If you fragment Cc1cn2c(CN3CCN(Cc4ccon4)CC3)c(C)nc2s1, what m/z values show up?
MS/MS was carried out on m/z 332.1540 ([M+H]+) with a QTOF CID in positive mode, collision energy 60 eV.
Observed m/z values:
big peaks [above 30% of base peak]: 98.084, 153.048, 165.049 | mid-size peaks [5-30%]: 73.011, 83.060, 97.076, 109.076, 111.092, 120.069, 124.021, 125.018, 138.037, 139.033, 151.033
